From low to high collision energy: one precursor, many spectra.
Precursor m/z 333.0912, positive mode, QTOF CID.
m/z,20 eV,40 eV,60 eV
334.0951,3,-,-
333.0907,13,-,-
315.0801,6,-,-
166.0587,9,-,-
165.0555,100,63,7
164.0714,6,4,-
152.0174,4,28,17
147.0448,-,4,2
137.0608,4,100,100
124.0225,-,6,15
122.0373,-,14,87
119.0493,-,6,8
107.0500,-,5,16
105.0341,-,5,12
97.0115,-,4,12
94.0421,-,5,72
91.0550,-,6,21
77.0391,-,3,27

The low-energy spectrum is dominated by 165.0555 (C9H9O3+), the high-energy spectrum by 137.0608 (C8H9O2+).
Anyone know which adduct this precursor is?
[M+H]+
Give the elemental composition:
C16H16N2O4S
Canonical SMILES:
COc1cc(CNC(=O)c2csc(C3CC3)n2)ccc1C(=O)O
